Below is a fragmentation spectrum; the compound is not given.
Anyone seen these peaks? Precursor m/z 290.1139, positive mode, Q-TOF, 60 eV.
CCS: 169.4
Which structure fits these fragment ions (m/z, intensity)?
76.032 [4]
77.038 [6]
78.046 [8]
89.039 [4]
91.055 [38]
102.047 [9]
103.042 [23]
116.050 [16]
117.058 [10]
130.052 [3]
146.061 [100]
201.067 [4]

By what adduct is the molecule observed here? [M+H]+. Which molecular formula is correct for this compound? C14H15N3O4. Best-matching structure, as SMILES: COC(=O)CNC(=O)c1cc(-c2ccc(OC)cc2)n[nH]1.
